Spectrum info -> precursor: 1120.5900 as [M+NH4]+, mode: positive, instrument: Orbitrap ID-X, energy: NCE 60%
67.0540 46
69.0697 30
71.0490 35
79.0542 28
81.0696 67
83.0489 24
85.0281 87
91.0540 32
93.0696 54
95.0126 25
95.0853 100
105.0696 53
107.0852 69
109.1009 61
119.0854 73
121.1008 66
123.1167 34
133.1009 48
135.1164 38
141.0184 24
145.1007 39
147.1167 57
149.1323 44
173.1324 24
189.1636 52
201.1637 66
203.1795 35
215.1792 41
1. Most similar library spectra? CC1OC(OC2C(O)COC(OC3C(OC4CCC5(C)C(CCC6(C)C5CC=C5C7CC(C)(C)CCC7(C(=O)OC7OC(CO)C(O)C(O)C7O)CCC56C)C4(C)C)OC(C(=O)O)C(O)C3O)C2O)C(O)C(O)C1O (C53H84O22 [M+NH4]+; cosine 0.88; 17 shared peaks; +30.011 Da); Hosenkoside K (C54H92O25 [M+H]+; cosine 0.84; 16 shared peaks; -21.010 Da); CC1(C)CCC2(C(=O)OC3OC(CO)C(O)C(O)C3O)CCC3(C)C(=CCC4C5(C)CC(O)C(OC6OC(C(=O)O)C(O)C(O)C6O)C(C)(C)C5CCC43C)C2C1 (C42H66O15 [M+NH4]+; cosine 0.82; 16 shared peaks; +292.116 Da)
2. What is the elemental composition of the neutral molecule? C54H86O23
3. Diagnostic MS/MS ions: 69.0697 = prenyl cation
4. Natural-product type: Terpenoids / Triterpenoids
5. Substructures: carboxylic acid; ester; alcohol; glycoside
6. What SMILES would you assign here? C1(C)(C)C(OC2OC(C(=O)O)C(OC3OC(C)C(O)C(O)C3O)C(O)C2OC2OC(CO)C(O)C(O)C2O)CCC2(C)C1CCC1(C)C2CC=C2C3CC(C)(C)CCC3(C(=O)OC3OC(CO)C(O)C(O)C3O)CCC21C
7. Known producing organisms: Schefflera arboricola
